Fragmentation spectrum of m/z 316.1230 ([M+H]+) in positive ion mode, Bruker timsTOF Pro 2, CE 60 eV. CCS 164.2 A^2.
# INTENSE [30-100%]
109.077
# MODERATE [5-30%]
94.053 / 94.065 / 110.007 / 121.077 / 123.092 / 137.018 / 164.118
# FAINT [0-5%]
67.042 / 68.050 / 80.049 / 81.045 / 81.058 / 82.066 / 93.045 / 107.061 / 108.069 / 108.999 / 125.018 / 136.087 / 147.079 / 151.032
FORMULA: C15H17N5OS
SMILES: CC(c1nc(-c2cccs2)no1)N1CCc2c(ncn2C)C1
